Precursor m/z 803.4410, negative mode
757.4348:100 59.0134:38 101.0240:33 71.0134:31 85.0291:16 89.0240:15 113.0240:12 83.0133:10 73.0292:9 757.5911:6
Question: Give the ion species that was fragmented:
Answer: [M+HCOO]-
Question: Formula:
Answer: C39H66O14
Question: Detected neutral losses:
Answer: CH2O2 (formic acid from the adduct) to 757.4348
Question: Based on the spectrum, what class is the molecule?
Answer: Steroids and steroid derivatives
Question: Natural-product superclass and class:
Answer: Terpenoids / Steroids / Furostane steroids
Question: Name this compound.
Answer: Anemarrhenasaponin I
Question: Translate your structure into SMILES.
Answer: CC(C)CCC1(O)OC2C(O)C3C4CCC5CC(OC6OC(CO)C(O)C(O)C6OC6OC(CO)C(O)C(O)C6O)CCC5(C)C4CCC3(C)C2C1C
Question: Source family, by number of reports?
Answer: Asparagaceae
Question: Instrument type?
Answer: Orbitrap ID-X
Question: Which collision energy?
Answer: merged NCE 15/20/60
